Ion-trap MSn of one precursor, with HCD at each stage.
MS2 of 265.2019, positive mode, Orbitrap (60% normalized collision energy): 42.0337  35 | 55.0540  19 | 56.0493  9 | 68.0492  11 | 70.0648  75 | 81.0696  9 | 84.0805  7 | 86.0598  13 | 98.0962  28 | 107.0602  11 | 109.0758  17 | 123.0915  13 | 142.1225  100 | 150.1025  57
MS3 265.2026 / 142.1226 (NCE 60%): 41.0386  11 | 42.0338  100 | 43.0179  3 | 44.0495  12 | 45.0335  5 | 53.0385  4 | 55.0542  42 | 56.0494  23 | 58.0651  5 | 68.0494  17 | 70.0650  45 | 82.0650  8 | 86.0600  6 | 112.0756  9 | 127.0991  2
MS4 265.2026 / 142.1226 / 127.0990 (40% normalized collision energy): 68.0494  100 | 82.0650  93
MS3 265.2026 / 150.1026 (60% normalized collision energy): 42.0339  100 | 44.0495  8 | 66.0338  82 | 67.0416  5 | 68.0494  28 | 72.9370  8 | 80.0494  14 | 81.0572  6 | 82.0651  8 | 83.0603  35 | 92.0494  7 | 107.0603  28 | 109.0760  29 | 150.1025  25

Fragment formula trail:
C14H25N4O+, minus C6H9N3 gives C8H16NO+, minus CH3 gives C7H13NO+
C14H25N4O+, minus C6H13NO gives C8H12N3+
What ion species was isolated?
[M+H]+
Composition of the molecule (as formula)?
C14H24N4O
Structure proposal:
Cc1cc(NCCN2CCOC(C)(C)C2)nc(C)n1
